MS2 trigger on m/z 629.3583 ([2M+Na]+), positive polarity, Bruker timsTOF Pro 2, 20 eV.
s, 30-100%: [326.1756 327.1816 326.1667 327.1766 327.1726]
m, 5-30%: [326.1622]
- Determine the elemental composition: C18H25NO3
